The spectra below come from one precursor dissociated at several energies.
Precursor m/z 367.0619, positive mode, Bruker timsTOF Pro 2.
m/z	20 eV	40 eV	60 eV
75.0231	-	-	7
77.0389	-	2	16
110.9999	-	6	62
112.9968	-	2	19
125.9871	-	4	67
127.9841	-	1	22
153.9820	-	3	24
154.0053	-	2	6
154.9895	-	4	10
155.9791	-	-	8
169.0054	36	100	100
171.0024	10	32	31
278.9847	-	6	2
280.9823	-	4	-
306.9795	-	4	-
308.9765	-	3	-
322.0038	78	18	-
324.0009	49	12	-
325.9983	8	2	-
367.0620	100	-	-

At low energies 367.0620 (C17H17Cl2N2O3+) dominates the spectrum; 169.0054 (C8H6ClO2+) does so at high energies.
1. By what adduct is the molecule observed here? [M+H]+
2. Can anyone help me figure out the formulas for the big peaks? 322.0038 C15H10Cl2NO3+, 169.0054 C8H6ClO2+, 110.9999 C6H4Cl+, 77.0389 C6H5+
3. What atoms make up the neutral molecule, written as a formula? C17H16Cl2N2O3
4. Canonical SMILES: COc1ccc(Cl)cc1C(=O)Nc1ccc(Cl)c(C(=O)N(C)C)c1
5. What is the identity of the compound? 5-chloro-N-[4-chloro-3-(dimethylcarbamoyl)phenyl]-2-methoxybenzamide
